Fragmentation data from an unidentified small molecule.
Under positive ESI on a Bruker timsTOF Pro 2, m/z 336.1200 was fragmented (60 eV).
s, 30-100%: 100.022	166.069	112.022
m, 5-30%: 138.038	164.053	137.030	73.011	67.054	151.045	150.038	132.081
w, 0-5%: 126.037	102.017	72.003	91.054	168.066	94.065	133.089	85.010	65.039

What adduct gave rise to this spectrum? [M+H]+. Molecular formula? C16H21N3OS2. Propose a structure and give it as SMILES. Cc1csc(C2(NC(=O)CCc3scnc3C)CCCC2)n1. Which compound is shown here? N-[1-(4-methyl-1,3-thiazol-2-yl)cyclopentyl]-3-(4-methyl-1,3-thiazol-5-yl)propanamide.
